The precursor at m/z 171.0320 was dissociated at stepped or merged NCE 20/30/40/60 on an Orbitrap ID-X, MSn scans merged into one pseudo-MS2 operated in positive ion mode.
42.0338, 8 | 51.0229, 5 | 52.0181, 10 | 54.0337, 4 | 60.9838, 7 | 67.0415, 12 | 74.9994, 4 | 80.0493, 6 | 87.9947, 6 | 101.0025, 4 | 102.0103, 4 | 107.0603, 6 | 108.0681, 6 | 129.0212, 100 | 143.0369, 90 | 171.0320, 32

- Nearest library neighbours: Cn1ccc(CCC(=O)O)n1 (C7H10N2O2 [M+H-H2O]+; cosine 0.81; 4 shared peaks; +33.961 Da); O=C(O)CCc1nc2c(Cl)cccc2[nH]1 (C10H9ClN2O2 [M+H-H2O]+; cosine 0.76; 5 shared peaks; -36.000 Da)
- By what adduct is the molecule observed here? [M+H-H2O]+
- Identify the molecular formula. C7H9ClN2O2
- Label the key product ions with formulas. 143.0369 C6H8ClN2+, 129.0212 C5H6ClN2+, 108.0681 C6H8N2+, 107.0603 C6H7N2+, 80.0493 C5H6N+
- Structure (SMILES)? Cn1cc(Cl)c(CCC(=O)O)n1
